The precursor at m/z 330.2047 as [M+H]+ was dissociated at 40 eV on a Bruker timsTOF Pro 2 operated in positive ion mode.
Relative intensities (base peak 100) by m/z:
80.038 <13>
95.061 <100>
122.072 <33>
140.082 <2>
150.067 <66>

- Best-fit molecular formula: C16H23N7O
- Functional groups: amide, aniline nitrogen, piperidine
- Report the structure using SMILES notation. n1cc(C(=O)N2CCC(c3n[nH]c(CC)n3)CC2)ncc1N(C)C
